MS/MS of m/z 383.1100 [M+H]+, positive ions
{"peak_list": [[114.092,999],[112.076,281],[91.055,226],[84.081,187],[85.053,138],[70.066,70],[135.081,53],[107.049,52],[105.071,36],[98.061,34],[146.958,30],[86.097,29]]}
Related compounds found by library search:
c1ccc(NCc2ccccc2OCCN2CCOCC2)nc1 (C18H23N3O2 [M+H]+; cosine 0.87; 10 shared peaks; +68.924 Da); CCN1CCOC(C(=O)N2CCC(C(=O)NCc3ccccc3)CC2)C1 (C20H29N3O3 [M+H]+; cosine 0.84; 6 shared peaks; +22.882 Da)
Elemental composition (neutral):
C17H22N2O4S2
Fragment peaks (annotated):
135.081 C9H11O+; 114.092 C6H12NO+; 112.076 C6H10NO+; 107.049 C7H7O+; 91.055 C7H7+; 85.053 C4H7NO+; 84.081 C5H10N+; 70.066 C4H8N+
Which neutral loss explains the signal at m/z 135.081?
C8H12N2O3S2
Putative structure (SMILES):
O=S(=O)(NCc1ccccc1OCCN1CCOCC1)c1ccsc1
MS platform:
Bruker timsTOF Pro 2
CE:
60 eV
Collision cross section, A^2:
182.5
